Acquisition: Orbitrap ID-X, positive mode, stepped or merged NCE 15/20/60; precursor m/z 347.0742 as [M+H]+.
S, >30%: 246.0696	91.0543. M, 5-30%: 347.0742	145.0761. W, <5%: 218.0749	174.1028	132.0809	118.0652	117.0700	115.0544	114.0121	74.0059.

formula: C14H14N6OS2
smiles: Cn1c(Cc2ccccc2)nnc1SCC(=O)Nc1nncs1
